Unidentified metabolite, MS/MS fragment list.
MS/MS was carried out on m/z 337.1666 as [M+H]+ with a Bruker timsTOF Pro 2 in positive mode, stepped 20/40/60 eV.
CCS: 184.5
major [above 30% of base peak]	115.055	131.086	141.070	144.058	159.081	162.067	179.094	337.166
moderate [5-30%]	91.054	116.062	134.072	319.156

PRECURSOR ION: C19H21N4O2+
DIAGNOSTIC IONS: 91.054 = benzyl/tropylium
FORMULA: C19H20N4O2
RDBE: 12
SMILES: Cc1ccccc1C1CC1C(=O)NCCc1nnc(-c2ccco2)[nH]1
NAME: N-{2-[5-(furan-2-yl)-4H-1,2,4-triazol-3-yl]ethyl}-2-(2-methylphenyl)cyclopropane-1-carboxamide
